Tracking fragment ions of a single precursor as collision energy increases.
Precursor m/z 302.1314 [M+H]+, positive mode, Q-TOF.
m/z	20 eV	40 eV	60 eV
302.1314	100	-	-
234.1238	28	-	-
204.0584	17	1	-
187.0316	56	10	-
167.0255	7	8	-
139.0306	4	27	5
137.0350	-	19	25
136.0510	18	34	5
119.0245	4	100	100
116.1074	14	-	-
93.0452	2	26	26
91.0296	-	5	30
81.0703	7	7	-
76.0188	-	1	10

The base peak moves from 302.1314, C13H18F2N3O3+, at the lowest energy to 119.0245, C6H3N2O+, at the highest.
1. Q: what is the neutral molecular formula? C13H17F2N3O3
2. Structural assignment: CCC1OCCC1NC(=O)Nc1ccc(OC(F)F)nc1
